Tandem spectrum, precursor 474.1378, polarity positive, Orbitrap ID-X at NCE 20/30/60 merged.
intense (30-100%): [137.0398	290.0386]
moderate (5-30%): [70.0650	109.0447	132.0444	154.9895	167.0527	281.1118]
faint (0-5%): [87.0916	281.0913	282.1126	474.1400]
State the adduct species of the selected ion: [M+H]+. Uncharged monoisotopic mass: 473.1306. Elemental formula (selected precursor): C27H22ClFN3O2+. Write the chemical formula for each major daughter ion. 290.0386 C15H10ClFNO2+, 137.0398 C8H6FO+, 132.0444 C8H6NO+, 109.0447 C7H6F+. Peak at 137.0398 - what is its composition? C8H6FO+. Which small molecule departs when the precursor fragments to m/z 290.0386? C12H12N2. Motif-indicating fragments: 109.0447 = fluorobenzyl. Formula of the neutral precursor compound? C27H21ClFN3O2. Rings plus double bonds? 18. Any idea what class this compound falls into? Benzenoids > Benzene and substituted derivatives > Anilides. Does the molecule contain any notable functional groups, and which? amide, benzene ring, aryl fluoride, aryl chloride. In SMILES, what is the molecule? O=C(c1ccc(NC(=O)c2cc(F)ccc2C)cc1Cl)N1Cc2cccn2Cc2ccccc21. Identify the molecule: Lixivaptan.
